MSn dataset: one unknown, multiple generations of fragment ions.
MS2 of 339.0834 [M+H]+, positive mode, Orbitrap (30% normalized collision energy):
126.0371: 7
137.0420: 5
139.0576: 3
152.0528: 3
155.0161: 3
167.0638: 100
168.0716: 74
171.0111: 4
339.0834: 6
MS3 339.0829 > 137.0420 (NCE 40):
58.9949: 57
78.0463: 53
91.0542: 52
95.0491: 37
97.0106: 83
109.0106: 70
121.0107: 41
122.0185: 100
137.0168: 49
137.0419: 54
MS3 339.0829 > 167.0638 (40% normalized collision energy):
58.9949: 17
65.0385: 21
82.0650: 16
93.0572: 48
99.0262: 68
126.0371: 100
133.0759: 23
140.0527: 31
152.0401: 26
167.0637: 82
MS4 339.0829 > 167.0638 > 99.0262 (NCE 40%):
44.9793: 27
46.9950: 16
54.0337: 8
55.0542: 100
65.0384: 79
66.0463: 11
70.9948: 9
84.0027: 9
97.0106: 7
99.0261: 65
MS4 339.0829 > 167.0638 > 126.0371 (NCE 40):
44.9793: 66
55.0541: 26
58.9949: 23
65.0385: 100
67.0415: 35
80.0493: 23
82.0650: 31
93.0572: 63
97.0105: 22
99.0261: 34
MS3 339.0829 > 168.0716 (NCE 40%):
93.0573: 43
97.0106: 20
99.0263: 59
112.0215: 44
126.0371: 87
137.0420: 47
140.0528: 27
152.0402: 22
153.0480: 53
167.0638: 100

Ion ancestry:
C15H19N2O3S2+ -(C7H10N2O3S)-> C8H9S+
C15H19N2O3S2+ -(C7H8O3S)-> C8H11N2S+ -(C3H4N2)-> C5H7S+
C15H19N2O3S2+ -(C7H8O3S)-> C8H11N2S+ -(C2H3N)-> C6H8NS+
C15H19N2O3S2+ -(C7H7O3S)-> C8H12N2S+
1. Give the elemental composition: C15H18N2O3S2
2. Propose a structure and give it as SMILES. c1cc(S(=O)(=O)NN=C(C)c2ccc(CC)s2)ccc1OC
3. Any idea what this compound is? N'-[1-(5-ethyl-2-thienyl)ethylidene]-4-methoxybenzenesulfonohydrazide
